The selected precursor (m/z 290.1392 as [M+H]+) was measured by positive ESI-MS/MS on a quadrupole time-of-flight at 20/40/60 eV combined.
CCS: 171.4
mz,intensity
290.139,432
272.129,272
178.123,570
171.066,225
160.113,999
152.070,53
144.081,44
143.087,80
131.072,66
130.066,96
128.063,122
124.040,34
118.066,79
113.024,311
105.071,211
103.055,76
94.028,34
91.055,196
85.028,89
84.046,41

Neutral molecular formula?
C16H19NO4
Q: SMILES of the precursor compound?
CC1CN(C(=O)C2CC2C(=O)O)CC(c2ccccc2)O1
Which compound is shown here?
2-(2-methyl-6-phenylmorpholine-4-carbonyl)cyclopropane-1-carboxylic acid
